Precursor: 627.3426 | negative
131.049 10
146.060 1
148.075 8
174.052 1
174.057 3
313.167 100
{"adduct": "[2M-H]-", "formula": "C17H22N4O2", "fragments": "313.167 C17H21N4O2-; 148.075 C9H10NO-; 131.049 C9H7O-", "smiles": "CC(C)Cn1cc(NC(=O)NC2CCc3c(O)cccc32)cn1", "instrument": "Bruker timsTOF Pro 2", "collision_energy": "20/40/60 eV combined", "ccs": "249.5"}
